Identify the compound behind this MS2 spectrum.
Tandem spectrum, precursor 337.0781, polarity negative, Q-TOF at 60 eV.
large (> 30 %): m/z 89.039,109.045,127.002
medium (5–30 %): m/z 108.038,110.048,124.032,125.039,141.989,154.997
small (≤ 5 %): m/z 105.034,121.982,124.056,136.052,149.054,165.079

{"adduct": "[M-H]-", "formula": "C14H15FN4O3S", "smiles": "Cc1c(F)cccc1S(=O)(=O)Nc1cc2n(n1)CCN(C)C2=O"}
